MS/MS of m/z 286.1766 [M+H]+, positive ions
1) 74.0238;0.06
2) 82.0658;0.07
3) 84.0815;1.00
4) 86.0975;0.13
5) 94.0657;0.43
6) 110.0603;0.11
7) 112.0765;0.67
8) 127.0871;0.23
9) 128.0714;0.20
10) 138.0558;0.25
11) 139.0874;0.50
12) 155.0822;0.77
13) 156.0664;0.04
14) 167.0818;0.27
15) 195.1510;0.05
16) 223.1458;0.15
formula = C13H23N3O4
fragments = 155.0822 C7H11N2O2+; 112.0765 C6H10NO+; 84.0815 C5H10N+
diagnostic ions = 86.0975 = leucine/isoleucine immonium, 84.0815 = tetrahydropyridinium (piperidine type)
smiles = CC(C)CC(NC(=O)C1CCCN(C(N)=O)C1)C(=O)O
name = 2-[(1-carbamoylpiperidin-3-yl)formamido]-4-methylpentanoic acid
instrument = Bruker timsTOF Pro 2
collision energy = 40 eV
ccs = 167.4
